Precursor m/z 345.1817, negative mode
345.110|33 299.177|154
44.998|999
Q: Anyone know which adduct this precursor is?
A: [M+HCOO]-
Q: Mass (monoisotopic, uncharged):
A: 300.1838
Q: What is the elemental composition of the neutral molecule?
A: C18H24N2O2
Q: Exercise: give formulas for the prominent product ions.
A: 299.177 C18H23N2O2-
Q: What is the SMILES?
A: Cc1ccc(N2CC(NC(=O)C3CCCCC3)CC2=O)cc1
Q: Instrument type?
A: Orbitrap ID-X
Q: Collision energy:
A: NCE 15
